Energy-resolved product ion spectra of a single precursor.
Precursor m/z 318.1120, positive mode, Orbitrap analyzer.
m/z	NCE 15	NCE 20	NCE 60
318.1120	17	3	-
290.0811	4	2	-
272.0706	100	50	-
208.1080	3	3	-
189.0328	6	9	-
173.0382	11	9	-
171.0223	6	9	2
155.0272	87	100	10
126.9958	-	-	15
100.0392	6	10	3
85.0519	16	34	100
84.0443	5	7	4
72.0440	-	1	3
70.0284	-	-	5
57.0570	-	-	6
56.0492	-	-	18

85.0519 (C4H7NO+) becomes the base peak at high energy, while 272.0706 (C10H14N3O4S+) holds that role at low energy.
Which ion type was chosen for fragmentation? [M+H]+. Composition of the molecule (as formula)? C12H19N3O5S. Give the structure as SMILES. CCOC(=O)c1cn(CC)nc1S(=O)(=O)N1CCOCC1.
